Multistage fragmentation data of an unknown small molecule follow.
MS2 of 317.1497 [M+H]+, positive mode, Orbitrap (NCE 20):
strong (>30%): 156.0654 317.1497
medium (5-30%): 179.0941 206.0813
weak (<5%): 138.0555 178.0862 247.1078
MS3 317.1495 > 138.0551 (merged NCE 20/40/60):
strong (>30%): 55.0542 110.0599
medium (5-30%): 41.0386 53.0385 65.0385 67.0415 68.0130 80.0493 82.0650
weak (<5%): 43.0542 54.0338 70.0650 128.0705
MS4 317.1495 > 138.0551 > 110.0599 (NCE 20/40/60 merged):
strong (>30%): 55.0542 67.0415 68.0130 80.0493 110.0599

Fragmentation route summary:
C17H21N2O4+ -(C10H13NO2)-> C7H8NO2+ -(CO)-> C6H8NO+
1. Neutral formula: C17H20N2O4
2. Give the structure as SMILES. CCCc1nc(C(=O)N2CC(C)Oc3ccc(OC)cc32)co1
